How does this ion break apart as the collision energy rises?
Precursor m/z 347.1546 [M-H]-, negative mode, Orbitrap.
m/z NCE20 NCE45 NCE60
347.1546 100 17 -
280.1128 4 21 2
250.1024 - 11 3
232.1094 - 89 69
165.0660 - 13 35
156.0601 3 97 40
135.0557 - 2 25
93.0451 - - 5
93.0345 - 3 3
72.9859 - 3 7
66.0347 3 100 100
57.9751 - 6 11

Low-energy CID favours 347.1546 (C17H23N4O2S-), whereas high-energy CID favours 66.0347 (C4H4N-).
Can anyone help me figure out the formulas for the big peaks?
280.1128 C13H18N3O2S-, 250.1024 C12H16N3OS-, 156.0601 C6H10N3S-, 135.0557 C7H7N2O-, 66.0347 C4H4N-
Top-ranked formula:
C17H24N4O2S
Write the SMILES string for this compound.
CC(C)Cc1nnc(NC(=O)CC2(n3cccc3)CCOCC2)s1
State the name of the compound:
EiM08-38804
